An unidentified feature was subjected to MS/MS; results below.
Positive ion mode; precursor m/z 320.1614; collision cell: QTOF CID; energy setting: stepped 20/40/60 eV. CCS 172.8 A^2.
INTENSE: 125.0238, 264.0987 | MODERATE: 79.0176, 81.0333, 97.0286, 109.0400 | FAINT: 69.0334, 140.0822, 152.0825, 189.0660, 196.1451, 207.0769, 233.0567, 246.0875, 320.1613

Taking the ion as [M+H]+, the neutral mass is 320.1614 - 1.0073 = 319.1541 Da.
31 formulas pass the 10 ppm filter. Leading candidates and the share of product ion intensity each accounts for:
C9H21N9O2S +0.7 ppm, 100%
C14H26NO5P -2.3 ppm, 100%
C16H21N3O4 +2.9 ppm, 100%
C11H22ClN7O2 +5.6 ppm, 100%
C9H18FN9O3 +7.7 ppm, 100%
Result: C16H21N3O4 (+2.9 ppm, RDBE 8). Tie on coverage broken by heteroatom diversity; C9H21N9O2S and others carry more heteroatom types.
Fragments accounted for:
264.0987 C12H14N3O4+, loss of butene (C4H8)
246.0875 C12H12N3O3+, loss of C4H10O
125.0238 C6H5O3+, loss of C10H17N3O
109.0400 C5H5N2O+, loss of C11H17NO3
97.0286 C5H5O2+, loss of C11H17N3O2
81.0333 C5H5O+, loss of C11H17N3O3
79.0176 C5H3O+, loss of C11H19N3O3
Substructures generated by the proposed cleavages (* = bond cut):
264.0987 *n1nc(C(=O)N(C)Cc2ccc(C(=O)O)o2)cc1C
246.0875 *C(=O)c1ccc(CN(C)C(=O)c2cc(C)n(*)n2)o1
125.0238 *Cc1ccc(C(=O)O)o1
109.0400 *C(=O)c1cc(C)n(*)n1
Identified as 5-{[1-(1-tert-butyl-5-methyl-1H-pyrazol-3-yl)-N-methylformamido]methyl}furan-2-carboxylic acid (C16H21N3O4); SMILES: Cc1cc(C(=O)N(C)Cc2ccc(C(=O)O)o2)nn1C(C)(C)C
